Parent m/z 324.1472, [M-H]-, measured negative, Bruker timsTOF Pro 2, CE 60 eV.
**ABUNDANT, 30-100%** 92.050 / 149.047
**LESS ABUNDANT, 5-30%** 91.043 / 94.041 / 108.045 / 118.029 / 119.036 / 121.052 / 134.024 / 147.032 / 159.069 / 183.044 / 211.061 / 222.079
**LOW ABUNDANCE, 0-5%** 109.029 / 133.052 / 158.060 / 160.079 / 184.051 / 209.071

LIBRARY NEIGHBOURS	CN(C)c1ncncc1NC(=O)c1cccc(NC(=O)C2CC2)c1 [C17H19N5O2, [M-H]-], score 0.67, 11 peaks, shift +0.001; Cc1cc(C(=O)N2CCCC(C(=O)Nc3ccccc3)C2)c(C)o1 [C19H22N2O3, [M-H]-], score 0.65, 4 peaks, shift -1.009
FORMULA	C17H19N5O2
SMILES	CN(C)c1ncncc1NC(=O)c1ccc(NC(=O)C2CC2)cc1
NAME	4-cyclopropaneamido-N-[4-(dimethylamino)pyrimidin-5-yl]benzamide
